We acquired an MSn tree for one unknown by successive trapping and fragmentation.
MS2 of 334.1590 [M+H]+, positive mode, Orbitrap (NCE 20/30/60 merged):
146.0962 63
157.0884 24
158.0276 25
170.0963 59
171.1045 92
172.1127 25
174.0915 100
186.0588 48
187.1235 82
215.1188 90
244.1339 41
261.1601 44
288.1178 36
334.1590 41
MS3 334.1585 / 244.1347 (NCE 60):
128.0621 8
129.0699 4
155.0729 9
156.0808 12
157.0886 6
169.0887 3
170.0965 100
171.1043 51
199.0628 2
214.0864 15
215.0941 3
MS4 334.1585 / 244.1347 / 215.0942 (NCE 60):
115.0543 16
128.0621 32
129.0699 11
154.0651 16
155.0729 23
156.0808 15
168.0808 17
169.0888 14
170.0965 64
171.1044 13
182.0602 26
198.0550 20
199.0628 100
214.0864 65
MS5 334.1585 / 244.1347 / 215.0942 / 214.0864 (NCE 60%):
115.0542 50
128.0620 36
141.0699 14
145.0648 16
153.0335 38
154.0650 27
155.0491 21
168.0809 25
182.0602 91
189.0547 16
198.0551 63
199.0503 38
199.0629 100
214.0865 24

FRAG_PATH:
C17H24N3O2S+, minus C2H6N2S gives C15H18NO2+, minus C2H5 gives C13H13NO2+, minus H gives C13H12NO2+
- Give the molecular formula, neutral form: C17H23N3O2S
- Library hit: ethyl 4-[4-(dimethylamino)phenyl]-6-methyl-2-(methylsulfanyl)-1,4-dihydropyrimidine-5-carboxylate
- Proposed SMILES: CCOC(=O)C1=C(C)NC(SC)=NC1c1ccc(N(C)C)cc1
